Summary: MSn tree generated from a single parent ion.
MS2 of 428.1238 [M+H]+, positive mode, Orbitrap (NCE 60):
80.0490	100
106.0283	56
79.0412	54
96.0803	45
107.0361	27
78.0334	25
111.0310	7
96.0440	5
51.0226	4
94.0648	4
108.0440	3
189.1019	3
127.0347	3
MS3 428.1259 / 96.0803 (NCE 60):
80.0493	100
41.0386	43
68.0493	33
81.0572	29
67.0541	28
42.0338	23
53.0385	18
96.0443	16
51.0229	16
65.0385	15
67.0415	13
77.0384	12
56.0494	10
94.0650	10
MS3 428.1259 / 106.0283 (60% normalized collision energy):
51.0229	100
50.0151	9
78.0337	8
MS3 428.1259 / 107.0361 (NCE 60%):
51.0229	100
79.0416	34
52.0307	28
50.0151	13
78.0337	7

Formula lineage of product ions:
C19H21F3N3O3S+, minus C13H11F3N2O3S gives C6H10N+
C19H21F3N3O3S+, minus C13H17F3N2O2S gives C6H4NO+
C19H21F3N3O3S+, minus C13H16F3N2O2S gives C6H5NO+
formula: C19H20F3N3O3S
smiles: O=C(c1ccncc1)N1CCC(CNS(=O)(=O)c2ccc(C(F)(F)F)cc2)CC1
